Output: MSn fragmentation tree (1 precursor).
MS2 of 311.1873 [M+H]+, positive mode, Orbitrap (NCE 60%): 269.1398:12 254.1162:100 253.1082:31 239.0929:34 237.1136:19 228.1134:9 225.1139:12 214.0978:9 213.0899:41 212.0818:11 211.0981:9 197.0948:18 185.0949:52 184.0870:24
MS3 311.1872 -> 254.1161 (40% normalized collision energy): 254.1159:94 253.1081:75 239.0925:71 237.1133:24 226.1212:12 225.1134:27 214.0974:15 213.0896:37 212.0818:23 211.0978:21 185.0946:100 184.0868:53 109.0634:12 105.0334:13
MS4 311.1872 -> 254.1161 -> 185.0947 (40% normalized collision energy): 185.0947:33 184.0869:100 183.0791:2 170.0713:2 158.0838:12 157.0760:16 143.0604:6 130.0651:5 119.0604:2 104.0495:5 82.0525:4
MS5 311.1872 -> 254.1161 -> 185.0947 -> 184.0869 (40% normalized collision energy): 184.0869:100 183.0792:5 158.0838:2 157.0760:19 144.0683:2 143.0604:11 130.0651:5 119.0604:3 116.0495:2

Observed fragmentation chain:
C18H23N4O+ -(C4H9)-> C14H14N4O+ -(C3H3NO)-> C11H11N3+ -(H)-> C11H10N3+
Q: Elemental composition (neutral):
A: C18H22N4O
Q: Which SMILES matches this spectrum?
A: COc1ccccc1-c1c(C)nn2c(NC(C)C)cc(C)nc12
